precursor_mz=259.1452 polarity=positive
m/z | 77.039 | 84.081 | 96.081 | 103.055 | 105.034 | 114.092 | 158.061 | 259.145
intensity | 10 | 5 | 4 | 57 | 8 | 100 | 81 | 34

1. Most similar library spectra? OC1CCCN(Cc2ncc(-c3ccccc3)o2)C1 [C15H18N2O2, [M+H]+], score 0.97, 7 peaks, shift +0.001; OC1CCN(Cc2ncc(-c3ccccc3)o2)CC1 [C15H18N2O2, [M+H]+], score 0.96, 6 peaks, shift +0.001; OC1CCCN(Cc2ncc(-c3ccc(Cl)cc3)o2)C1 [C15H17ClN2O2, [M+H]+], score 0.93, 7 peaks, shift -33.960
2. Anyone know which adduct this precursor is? [M+H-H2O]+
3. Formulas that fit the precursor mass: C15H20N2O3 (+4.0 ppm), C9H21N6O2P (+7.7 ppm), C12H24N2O3S (-8.2 ppm); 14 CHNOPSFCl formulas within 10 ppm
4. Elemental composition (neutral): C15H20N2O3
5. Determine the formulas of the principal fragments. 158.061 C10H8NO+, 114.092 C6H12NO+, 105.034 C7H5O+, 103.055 C8H7+, 96.081 C6H10N+, 84.081 C5H10N+, 77.039 C6H5+
6. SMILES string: Cc1ccccc1OC(C)CNC(=O)C1CCC(=O)N1
7. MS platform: Bruker timsTOF Pro 2
8. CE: 20/40/60 eV combined
9. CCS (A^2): 165.3
